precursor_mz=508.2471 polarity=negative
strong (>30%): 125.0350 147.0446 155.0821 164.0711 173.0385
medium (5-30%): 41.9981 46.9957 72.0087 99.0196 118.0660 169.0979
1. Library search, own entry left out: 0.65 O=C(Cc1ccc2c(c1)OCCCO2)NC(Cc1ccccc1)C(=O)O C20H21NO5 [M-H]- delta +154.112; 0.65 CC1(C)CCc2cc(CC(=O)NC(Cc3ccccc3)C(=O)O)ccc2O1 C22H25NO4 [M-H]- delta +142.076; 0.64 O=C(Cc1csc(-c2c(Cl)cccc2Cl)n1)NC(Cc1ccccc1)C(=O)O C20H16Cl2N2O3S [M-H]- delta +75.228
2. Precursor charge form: [M-H]-
3. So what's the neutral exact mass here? 509.2560
4. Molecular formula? C25H39N3O6S
5. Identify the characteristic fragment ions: 41.9981 = cyanate
6. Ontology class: Organic acids and derivatives > Carboxylic acids and derivatives > Amino acids, peptides, and analogues
7. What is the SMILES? CSCCC(NC(=O)OC(C)(C)C)C(=O)NC(CC(C)C)C(=O)NC(Cc1ccccc1)C(=O)O
8. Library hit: Boc-Met-Leu-Phe-OH
9. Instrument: Orbitrap ID-X
10. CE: NCE 60
